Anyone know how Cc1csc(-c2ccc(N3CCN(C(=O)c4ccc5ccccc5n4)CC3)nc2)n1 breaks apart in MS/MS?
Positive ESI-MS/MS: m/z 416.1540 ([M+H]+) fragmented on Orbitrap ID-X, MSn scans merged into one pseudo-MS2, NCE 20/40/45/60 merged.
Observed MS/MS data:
     Mass         I
   45.033         5
   51.023         6
   75.023        11
   77.038         6
   95.049         3
  119.049         3
  128.049        32
  129.045         9
  146.060       100
  155.060        15
  174.055         7
  175.032         5
  199.086        50
  218.075        31
  398.143         4
  416.154        93
